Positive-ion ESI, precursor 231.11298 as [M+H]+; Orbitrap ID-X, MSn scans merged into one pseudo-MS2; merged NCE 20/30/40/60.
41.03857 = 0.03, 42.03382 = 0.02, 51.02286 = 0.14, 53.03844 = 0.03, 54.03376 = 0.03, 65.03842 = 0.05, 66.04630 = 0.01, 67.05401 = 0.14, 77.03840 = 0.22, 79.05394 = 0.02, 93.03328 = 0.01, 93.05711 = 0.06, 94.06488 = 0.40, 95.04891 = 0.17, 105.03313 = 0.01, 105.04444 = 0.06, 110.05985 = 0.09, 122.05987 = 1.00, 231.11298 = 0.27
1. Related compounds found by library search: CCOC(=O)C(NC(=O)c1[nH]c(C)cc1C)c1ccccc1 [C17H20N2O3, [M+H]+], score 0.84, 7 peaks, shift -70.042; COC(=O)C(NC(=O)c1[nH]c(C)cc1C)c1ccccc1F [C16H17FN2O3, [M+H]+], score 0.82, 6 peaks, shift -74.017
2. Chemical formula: C13H14N2O2
3. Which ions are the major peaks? 122.05987 C7H8NO+, 95.04891 C6H7O+, 94.06488 C6H8N+, 77.03840 C6H5+, 67.05401 C5H7+
4. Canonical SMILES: Nc1ccc(O)c(Cc2cc(N)ccc2O)c1
5. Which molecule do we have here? 2,2'-Methylenebis(4-aminophenol)
